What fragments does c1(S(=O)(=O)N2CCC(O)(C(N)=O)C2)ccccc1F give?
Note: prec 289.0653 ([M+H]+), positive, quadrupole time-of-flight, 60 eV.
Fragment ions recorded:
74.0163:19%
75.0242:41%
94.0295:5%
95.0302:100% (C6H4F+)
111.0561:10%
115.0024:15%
123.0360:4%
142.9972:13% (C6H4FOS+)
